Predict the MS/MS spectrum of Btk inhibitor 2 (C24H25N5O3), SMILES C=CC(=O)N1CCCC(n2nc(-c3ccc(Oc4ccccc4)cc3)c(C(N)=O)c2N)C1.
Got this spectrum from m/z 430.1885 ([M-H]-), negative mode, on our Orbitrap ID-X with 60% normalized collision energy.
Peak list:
strong (>30%): 41.9981 [CNO-] 173.0589 [C9H7N3O-] 250.0978 [C15H12N3O-] 275.0930 [C16H11N4O-] 293.1036 [C16H13N4O2-]
medium (5-30%): 198.0538 [C10H6N4O-] 276.0761 [C16H10N3O2-]
